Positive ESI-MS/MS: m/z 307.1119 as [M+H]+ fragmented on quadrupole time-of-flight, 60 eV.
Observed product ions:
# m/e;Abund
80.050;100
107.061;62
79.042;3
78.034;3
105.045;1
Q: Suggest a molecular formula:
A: C15H18N2O3S
Q: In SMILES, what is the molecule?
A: COc1cc(C)c(C)cc1S(=O)(=O)NCc1ccncc1
